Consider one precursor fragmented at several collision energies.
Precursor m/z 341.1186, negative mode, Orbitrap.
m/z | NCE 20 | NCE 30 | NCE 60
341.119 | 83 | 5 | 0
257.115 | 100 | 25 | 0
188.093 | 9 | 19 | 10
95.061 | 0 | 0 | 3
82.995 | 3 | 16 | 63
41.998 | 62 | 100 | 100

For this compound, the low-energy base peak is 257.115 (C12H13N6O-) and the high-energy base peak is 41.998 (CNO-).
adduct: [M-H]-
formula: C16H18N6OS
smiles: Cc1cc(C)n(-c2ccc(NCCNC(=O)c3cccs3)nn2)n1
